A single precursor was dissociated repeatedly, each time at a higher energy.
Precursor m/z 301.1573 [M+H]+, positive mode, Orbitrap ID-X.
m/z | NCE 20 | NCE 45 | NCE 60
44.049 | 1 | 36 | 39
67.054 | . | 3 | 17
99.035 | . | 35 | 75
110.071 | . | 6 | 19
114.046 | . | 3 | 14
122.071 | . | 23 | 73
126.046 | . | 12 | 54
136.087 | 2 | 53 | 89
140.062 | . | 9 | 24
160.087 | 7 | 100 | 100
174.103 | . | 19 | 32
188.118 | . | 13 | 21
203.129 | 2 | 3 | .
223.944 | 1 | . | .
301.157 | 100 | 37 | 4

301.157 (C15H18FN6+) is most intense at low collision energy but is overtaken by 160.087 (C9H10N3+) at high collision energy.
1. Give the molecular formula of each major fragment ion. 188.118 C11H14N3+; 174.103 C10H12N3+; 160.087 C9H10N3+; 140.062 C6H7FN3+; 136.087 C7H10N3+; 126.046 C5H5FN3+; 122.071 C6H8N3+; 114.046 C4H5FN3+
2. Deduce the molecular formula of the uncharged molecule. C15H17FN6
3. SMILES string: c1(F)cncnc1N1CC2CN(c3nccc(C)n3)CC2C1
